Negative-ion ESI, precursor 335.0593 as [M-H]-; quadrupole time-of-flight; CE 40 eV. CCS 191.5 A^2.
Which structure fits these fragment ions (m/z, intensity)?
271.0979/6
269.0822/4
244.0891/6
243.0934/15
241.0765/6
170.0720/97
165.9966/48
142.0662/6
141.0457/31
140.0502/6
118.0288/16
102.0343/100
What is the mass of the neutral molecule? 336.0681
Any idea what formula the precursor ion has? C17H11N4O2S-
Peak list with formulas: 170.0720 C10H8N3-; 165.9966 C7H4NO2S-; 102.0343 C7H4N-
Ion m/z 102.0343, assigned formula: C7H4N-
Going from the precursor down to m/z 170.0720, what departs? C7H3NO2S
Predicted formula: C17H12N4O2S
RDBE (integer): 14
Which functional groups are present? aniline nitrogen, nitrile, sulfonamide, benzene ring
Canonical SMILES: N#Cc1cccc(S(=O)(=O)Nc2ccc(-c3ccccc3)nn2)c1
